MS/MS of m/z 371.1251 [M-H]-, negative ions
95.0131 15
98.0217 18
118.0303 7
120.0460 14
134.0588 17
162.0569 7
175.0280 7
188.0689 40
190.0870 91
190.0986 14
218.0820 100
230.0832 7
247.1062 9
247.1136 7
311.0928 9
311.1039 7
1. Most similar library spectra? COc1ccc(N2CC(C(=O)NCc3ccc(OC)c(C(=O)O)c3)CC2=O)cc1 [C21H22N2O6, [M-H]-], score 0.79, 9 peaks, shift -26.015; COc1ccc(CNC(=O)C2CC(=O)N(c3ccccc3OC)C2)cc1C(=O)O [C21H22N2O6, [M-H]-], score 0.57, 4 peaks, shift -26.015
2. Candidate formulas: C15H16F4N6O (+0.5 ppm), C19H20N2O6 (+0.6 ppm), C12H17F5N6O2 (-2.5 ppm), C12H17FN8O5 (+4.8 ppm), C25H21FS (-6.5 ppm); 111 CHNOPSFCl formulas within 10 ppm
3. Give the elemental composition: C19H20N2O6
4. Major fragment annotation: 311.1039 C17H15N2O4-, 230.0832 C13H12NO3-, 218.0820 C12H12NO3-, 190.0870 C11H12NO2-, 162.0569 C9H8NO2-, 120.0460 C7H6NO-, 118.0303 C7H4NO-, 95.0131 C5H3O2-
5. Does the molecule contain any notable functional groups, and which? carboxylic acid; amide; lactam; methoxy; benzene ring; furan
6. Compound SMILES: COc1ccc(CNC(=O)C2CC(=O)N(Cc3ccco3)C2)cc1C(=O)O
7. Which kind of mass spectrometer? Bruker timsTOF Pro 2
8. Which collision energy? 40 eV
9. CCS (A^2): 197.4
